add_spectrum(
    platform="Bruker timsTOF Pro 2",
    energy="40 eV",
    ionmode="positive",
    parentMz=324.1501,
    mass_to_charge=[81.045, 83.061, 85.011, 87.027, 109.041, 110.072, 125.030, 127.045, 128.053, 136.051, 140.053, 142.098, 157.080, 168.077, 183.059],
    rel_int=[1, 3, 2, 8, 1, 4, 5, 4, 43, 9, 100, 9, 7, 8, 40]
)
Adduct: [M+H]+
Fragments: 183.059 C8H11N2OS+, 140.053 C7H10NS+, 128.053 C6H10NS+
Formula: C14H21N5O2S
Smiles: CCc1cnc(CCNC(=O)Nc2cnn(CCOC)c2)s1
